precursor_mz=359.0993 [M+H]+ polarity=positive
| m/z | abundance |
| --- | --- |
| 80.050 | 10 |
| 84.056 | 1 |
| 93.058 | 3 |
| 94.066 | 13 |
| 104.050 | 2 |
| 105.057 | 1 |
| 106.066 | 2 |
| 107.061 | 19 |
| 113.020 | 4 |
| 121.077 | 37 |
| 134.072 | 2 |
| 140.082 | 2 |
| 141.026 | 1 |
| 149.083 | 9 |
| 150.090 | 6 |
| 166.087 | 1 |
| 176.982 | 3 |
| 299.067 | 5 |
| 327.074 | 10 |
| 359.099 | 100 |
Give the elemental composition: C14H16F2N4O3S
Proposed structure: COC1CN(S(=O)(=O)c2cccc(F)c2F)CC1c1cn(C)nn1
Which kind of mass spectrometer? Bruker timsTOF Pro 2
CE: 20/40/60 eV combined
Collision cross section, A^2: 175.3
